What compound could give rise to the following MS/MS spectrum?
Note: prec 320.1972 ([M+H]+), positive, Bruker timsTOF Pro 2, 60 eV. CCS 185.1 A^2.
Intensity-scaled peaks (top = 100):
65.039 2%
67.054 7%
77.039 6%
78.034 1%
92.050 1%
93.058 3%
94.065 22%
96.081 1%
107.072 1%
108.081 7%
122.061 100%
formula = C17H25N3O3
groups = carboxylic acid, amide, tertiary amine
smiles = Cc1ccc(C(=O)NC2CC(N(CC(=O)O)CC3CC3)C2)n1C
name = 2-[(cyclopropylmethyl)[3-(1,5-dimethyl-1H-pyrrole-2-amido)cyclobutyl]amino]acetic acid
